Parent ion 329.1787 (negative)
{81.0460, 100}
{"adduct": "[M-H]-", "formula": "C18H23FN4O", "fragments": "81.0460 C4H5N2-", "smiles": "CCn1nc(C)cc1C(=O)NC1CCN(c2cccc(F)c2)CC1", "instrument": "Bruker timsTOF Pro 2", "collision_energy": "60 eV", "ccs": "187.3"}
